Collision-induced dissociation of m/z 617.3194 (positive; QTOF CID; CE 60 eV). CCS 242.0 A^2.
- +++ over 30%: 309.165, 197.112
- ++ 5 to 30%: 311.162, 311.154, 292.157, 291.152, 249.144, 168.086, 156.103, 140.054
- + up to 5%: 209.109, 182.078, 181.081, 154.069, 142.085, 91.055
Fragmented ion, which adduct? [2M+H]+. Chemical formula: C16H24N2O2S. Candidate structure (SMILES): Cc1nc(C2CCCN(CC3(CC(=O)O)CC3)C2)sc1C.
